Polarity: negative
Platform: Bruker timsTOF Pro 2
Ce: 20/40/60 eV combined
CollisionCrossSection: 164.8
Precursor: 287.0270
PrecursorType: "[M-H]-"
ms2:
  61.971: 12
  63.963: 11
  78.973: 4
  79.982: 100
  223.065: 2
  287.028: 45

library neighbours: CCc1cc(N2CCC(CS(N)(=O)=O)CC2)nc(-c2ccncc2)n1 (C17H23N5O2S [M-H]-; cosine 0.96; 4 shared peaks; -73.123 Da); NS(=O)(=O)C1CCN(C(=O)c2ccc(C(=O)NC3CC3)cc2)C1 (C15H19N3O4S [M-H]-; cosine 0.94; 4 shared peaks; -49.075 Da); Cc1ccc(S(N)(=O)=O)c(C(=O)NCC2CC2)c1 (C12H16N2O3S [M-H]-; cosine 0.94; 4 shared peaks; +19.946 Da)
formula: C11H13ClN2O3S
precursor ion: C11H12ClN2O3S-
fragments: 79.982 H2NO2S-, 78.973 HNO2S-, 63.963 O2S-, 61.971 NOS-
smiles: NS(=O)(=O)C1CCN(C(=O)c2ccc(Cl)cc2)C1
